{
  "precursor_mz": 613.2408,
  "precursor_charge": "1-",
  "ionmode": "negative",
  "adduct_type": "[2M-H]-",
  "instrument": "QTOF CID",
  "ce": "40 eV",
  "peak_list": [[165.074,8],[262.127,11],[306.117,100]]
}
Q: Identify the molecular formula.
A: C16H21NO3S
Q: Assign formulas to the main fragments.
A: 306.117 C16H20NO3S-, 262.127 C15H20NOS-, 165.074 C10H13S-
Q: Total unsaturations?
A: 7
Q: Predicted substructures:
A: carboxylic acid, amide, pyrrolidine, thiophene
Q: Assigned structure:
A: O=C(O)C1CCN(C(=O)C2(c3cccs3)CCCCC2)C1
